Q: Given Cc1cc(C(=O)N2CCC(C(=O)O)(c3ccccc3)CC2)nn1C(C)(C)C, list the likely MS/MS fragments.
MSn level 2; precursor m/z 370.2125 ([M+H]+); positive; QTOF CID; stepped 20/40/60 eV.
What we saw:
314.1514:100[C17H20N3O3+] 109.0399:64[C5H5N2O+] 370.2138:37[C21H28N3O3+] 268.1455:25[C16H18N3O+] 138.0666:20[C6H8N3O+] 160.1127:11[C11H14N+] 143.0863:11[C11H11+] 206.1184:10[C12H16NO2+] 128.0626:5[C10H8+]
